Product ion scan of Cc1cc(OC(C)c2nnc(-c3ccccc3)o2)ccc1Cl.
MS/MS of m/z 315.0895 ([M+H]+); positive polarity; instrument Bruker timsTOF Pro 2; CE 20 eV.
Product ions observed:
105.0338 : 62.1 C7H5O+; 115.0548 : 2.3 C9H7+; 117.0704 : 11.9 C9H9+; 169.0420 : 3.4 C9H10ClO+; 173.0715 : 100.0 C10H9N2O+
174.0790 : 91.2 C10H10N2O+; 315.0900 : 15.4 C17H16ClN2O2+
